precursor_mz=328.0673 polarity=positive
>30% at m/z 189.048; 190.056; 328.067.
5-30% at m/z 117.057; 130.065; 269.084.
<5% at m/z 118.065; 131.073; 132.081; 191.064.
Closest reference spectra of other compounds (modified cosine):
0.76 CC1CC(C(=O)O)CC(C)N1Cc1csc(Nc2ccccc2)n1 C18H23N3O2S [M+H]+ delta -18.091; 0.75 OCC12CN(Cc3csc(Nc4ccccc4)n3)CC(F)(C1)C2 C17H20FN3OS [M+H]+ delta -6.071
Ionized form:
[M+H]+
Formula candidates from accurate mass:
C17H14ClN3S (+1.0 ppm), C7H14F5N5S2 (-3.2 ppm), C14H12ClF2N3O2 (+4.3 ppm), C10H18Cl2F3NO3 (-4.8 ppm), C13H12F2N3O3P (+4.9 ppm); 41 CHNOPSFCl formulas within 5 ppm
Give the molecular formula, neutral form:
C17H14ClN3S
Which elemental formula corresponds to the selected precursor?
C17H15ClN3S+
Product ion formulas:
191.064 C10H11N2S+, 190.056 C10H10N2S+, 189.048 C10H9N2S+
What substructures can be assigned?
benzene ring; thiazole; aryl chloride
Annotated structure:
Cc1csc(=NN=Cc2ccccc2Cl)n1-c1ccccc1
Instrument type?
Orbitrap ID-X
CE:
NCE 20/30/60 merged
